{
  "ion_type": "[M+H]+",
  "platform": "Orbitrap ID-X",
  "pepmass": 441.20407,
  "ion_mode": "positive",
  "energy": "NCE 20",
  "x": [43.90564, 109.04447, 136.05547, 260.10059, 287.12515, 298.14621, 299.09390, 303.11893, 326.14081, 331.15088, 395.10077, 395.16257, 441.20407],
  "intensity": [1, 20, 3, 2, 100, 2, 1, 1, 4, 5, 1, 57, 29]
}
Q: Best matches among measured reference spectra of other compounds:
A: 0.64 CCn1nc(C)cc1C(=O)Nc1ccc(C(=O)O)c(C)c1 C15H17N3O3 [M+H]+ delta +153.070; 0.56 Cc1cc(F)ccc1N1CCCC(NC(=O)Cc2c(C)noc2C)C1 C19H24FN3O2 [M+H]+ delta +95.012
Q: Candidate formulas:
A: C22H25FN6O3 (-1.0 ppm), C13H28N8O9 (-2.6 ppm), C18H33ClF4O5 (+3.5 ppm), C29H28O4 (-4.5 ppm); 83 CHNOPSFCl formulas within 5 ppm
Q: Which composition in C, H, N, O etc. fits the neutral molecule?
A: C22H25FN6O3
Q: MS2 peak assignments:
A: 395.16257 C20H20FN6O2+, 331.15088 C15H19N6O3+, 287.12515 C13H15N6O2+, 109.04447 C7H6F+
Q: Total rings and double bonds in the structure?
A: 13
Q: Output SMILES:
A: CCOCCn1c(=O)c2c(nc(-n3nc(C)cc3C)n2Cc2ccccc2F)n(C)c1=O
